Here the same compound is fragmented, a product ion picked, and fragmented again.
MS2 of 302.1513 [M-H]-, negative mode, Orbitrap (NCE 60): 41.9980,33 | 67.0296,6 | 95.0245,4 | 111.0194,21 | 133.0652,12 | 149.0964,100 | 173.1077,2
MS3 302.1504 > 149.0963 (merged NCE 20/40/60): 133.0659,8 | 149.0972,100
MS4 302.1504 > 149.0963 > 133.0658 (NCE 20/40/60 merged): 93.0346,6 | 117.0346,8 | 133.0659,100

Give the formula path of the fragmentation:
C16H20N3O3- -(C6H7N3O2)-> C10H13O- -(CH4)-> C9H9O-
Formula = C16H21N3O3
Smiles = Cc1nonc1NC(=O)C(C)Oc1ccc(C(C)(C)C)cc1
Name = 2-(4-tert-butylphenoxy)-N-(4-methyl-1,2,5-oxadiazol-3-yl)propanamide
